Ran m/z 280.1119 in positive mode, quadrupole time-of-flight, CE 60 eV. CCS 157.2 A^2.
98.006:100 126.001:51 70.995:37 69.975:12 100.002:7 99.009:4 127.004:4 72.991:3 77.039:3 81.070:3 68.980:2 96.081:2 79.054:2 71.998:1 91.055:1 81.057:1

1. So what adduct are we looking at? [M+H]+
2. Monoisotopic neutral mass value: 279.1041
3. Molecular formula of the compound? C13H17N3O2S
4. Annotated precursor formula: C13H18N3O2S+
5. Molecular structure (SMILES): Cc1cc(C(=O)N2CCC3NC(=O)CCC3C2)ns1
